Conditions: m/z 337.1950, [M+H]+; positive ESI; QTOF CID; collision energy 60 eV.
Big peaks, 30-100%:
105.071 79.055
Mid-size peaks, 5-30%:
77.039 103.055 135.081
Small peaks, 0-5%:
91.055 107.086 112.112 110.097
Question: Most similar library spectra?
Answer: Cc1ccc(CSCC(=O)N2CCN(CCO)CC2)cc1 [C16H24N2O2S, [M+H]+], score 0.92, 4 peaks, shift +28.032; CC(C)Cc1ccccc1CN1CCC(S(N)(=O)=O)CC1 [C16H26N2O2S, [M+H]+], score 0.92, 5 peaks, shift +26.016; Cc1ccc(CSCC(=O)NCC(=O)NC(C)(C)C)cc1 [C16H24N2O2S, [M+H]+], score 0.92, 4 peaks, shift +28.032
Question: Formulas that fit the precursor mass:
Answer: C18H28N2O2S (+1.7 ppm), C17H33ClO2S (-3.7 ppm), C13H26F2N6S (-9.1 ppm), C8H23F3N8O3 (+9.5 ppm); 32 CHNOPSFCl formulas within 10 ppm
Question: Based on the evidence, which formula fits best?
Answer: C18H28N2O2S
Question: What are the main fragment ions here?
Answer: 105.071 C8H9+, 79.055 C6H7+, 77.039 C6H5+
Question: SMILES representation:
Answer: C1CN(CC)CCC1NC(=O)CSCc1cc(C)ccc1OC
